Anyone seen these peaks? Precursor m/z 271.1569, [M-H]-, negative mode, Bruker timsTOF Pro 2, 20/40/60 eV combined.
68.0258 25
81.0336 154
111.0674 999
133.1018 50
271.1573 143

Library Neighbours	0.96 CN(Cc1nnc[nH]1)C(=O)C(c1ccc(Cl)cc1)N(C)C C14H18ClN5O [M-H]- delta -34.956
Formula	C15H20N4O
Rdbe	8
Smiles	Cc1cc(C)c(CC(=O)N(C)Cc2nnc[nH]2)c(C)c1
